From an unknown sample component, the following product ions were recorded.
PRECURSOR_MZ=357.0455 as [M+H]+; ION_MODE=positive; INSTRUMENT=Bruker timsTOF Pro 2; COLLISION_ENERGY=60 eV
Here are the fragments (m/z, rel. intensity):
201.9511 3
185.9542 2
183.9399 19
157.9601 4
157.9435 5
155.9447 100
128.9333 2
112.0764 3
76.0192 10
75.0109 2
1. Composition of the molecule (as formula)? C14H17BrN2O4
2. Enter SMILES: O=C(O)CCN(CC1CCCO1)C(=O)c1cncc(Br)c1
